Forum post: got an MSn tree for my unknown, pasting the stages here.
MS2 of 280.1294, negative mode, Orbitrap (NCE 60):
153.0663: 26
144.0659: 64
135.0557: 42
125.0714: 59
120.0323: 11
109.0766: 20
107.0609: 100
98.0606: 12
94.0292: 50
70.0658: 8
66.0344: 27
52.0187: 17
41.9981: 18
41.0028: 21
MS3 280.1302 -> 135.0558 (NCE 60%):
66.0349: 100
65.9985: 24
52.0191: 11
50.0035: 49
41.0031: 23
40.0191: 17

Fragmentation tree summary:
C13H18N3O4- -(C6H11NO3)-> C7H7N2O-
Adduct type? [M-H]-. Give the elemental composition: C13H19N3O4. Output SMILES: Cc1n[nH]c(C)c1CC(=O)N1CCOC(CC(=O)O)C1.
